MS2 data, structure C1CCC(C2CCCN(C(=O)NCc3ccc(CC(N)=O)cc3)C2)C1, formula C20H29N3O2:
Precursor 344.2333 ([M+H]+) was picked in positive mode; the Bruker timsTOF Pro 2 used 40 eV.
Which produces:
mz | 105.070 | 154.160 | 180.139 | 95.086 | 81.070 | 148.076 | 131.050 | 100.076 | 98.060 | 152.144 | 135.118 | 79.054
Relative | 999 | 921 | 439 | 326 | 222 | 174 | 142 | 104 | 78 | 70 | 69 | 58
assignment | C8H9+ | C10H20N+ | C11H18NO+ | C7H11+ | C6H9+ | C9H10NO+ | C9H7O+ | C5H10NO+ | C5H8NO+ | C10H18N+ | C10H15+ | C6H7+
